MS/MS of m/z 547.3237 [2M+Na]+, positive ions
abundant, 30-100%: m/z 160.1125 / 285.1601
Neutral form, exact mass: 262.1681
Formula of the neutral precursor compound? C15H22N2O2
Which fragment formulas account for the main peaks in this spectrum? 160.1125 C11H14N+
Assigned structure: C(c1ccccc1N1CCCC1)N(C)C(C)C(=O)O
Instrument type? Bruker timsTOF Pro 2
Collision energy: 20/40/60 eV combined
CCS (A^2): 239.7
